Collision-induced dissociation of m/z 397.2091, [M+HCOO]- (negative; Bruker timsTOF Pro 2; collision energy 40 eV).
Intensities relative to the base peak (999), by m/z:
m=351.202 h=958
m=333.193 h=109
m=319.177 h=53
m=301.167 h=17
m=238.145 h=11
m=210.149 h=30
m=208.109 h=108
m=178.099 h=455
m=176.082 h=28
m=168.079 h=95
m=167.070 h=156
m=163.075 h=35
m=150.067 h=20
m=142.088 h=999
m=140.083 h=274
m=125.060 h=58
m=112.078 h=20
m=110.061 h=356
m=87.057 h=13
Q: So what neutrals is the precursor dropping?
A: CH2O2 (formic acid from the adduct) to 351.202
Q: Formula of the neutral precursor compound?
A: C17H28N4O4
Q: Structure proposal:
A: C1CC1(COC)CC(=O)NCC1CC(c2nn(C)c(=O)n2C)CC1O
